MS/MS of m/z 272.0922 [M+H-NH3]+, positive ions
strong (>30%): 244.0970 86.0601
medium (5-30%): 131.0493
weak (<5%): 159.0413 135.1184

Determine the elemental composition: C15H16N2O4
What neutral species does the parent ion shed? CO (carbon monoxide) to 244.0970
Identify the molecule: 4-[2-(1-benzofuran-3-yl)acetyl]morpholine-3-carboxamide
Report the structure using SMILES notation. C1(C(N)=O)COCCN1C(=O)Cc1coc2ccccc12
Which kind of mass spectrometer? Bruker timsTOF Pro 2
Which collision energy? 20 eV
CCS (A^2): 154.4
